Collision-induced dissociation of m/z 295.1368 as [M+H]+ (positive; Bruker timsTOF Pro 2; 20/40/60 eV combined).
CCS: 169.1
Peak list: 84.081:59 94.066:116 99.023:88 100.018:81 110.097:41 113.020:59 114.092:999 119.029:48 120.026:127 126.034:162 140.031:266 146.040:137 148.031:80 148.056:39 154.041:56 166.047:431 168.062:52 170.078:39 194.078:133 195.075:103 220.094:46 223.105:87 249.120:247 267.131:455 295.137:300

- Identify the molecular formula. C14H16F2N4O
- Which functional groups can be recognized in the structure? alcohol; tertiary amine; benzene ring; piperidine; aryl fluoride
- In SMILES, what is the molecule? OC1CCN(Cc2cn(-c3c(F)cccc3F)nn2)CC1
